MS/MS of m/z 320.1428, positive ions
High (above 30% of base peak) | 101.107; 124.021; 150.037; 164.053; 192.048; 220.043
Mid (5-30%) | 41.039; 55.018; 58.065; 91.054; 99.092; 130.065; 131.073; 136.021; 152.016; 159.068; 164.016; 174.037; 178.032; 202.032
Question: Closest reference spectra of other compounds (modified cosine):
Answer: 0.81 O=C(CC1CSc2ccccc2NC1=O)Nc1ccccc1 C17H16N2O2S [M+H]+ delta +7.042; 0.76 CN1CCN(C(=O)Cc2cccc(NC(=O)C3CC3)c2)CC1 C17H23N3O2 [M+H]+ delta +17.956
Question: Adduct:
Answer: [M+H]+
Question: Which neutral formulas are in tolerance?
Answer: C16H21N3O2S (+0.2 ppm), C16H18F5N (-1.3 ppm), C15H23ClFNO3 (+1.5 ppm), C13H25ClF3NS (+2.2 ppm); 22 CHNOPSFCl formulas within 5 ppm
Question: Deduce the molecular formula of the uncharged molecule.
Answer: C16H21N3O2S
Question: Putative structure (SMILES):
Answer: CN1CCN(C(=O)CC2CSc3ccccc3NC2=O)CC1
Question: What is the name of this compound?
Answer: 3-[2-(4-methyl-1-piperazinyl)-2-oxoethyl]-2,3-dihydro-1,5-benzothiazepin-4(5H)-one
Question: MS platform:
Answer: Orbitrap ID-X
Question: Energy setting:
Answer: NCE 60%
